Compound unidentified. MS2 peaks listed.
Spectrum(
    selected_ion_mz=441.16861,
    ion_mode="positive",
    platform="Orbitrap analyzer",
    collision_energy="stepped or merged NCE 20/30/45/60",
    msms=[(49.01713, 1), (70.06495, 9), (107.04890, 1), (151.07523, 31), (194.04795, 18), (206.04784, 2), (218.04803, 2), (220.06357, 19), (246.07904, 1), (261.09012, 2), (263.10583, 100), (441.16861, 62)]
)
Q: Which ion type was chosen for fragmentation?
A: [M+H]+
Q: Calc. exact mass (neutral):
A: 440.1615
Q: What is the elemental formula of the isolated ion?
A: C23H26ClN4O3+
Q: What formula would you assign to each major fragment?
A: 263.10583 C13H16ClN4+; 220.06357 C11H11ClN3+; 194.04795 C9H9ClN3+; 151.07523 C9H11O2+; 70.06495 C4H8N+
Q: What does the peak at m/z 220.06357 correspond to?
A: C11H11ClN3+
Q: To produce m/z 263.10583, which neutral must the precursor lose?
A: C10H10O3
Q: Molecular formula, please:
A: C23H25ClN4O3
Q: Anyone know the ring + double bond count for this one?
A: 13
Q: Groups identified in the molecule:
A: amide; methoxy; aniline nitrogen; benzene ring; piperazine; imidazole; aryl chloride
Q: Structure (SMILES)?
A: COc1ccc(CC(=O)N2CCN(c3nccn3-c3cccc(Cl)c3)CC2)cc1OC
